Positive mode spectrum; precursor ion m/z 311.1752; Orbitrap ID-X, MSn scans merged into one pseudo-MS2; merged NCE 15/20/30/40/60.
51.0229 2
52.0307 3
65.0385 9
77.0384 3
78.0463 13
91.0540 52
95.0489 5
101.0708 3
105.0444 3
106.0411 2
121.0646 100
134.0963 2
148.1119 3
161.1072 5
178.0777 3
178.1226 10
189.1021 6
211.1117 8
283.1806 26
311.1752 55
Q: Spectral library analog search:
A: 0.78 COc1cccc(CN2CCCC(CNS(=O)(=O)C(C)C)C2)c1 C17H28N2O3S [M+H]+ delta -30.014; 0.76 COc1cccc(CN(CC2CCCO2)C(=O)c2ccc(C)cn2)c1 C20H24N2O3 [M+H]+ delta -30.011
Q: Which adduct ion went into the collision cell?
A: [M+H]+
Q: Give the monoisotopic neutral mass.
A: 310.1681
Q: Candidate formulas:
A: C19H22N2O2 (-0.7 ppm), C16H26ClF3 (+1.3 ppm), C12H22N8S (-2.9 ppm); 13 CHNOPSFCl formulas within 5 ppm
Q: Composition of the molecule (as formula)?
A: C19H22N2O2
Q: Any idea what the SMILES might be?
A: COc1cccc(CN2CCN(Cc3ccccc3)C(=O)C2)c1
